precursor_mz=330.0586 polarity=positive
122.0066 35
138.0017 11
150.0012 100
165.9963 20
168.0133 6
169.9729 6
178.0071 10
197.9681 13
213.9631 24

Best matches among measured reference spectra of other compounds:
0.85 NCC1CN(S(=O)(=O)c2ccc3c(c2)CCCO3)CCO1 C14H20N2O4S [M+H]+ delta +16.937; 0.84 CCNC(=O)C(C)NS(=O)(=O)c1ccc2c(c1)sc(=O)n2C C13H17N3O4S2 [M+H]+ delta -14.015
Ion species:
[M+H]+
If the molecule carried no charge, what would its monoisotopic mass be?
329.0504
Formulas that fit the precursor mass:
C12H15N3O4S2 (+2.8 ppm), C7H8ClF4N9 (-4.3 ppm), C20H8FNO3 (+7.6 ppm), C11H8N9O2P (-7.7 ppm); 83 CHNOPSFCl formulas within 10 ppm
Which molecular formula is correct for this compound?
C12H15N3O4S2
Determine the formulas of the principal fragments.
213.9631 C7H4NO3S2+; 197.9681 C7H4NO2S2+; 169.9729 C6H4NOS2+; 150.0012 C7H4NOS+; 122.0066 C6H4NS+
Unsaturation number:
7
Structure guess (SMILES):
S(=O)(=O)(NC(C)C(=O)NCC)c1ccc2[nH]c(=O)sc2c1
Which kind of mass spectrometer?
Bruker timsTOF Pro 2
Which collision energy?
40 eV
CCS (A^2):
177.8
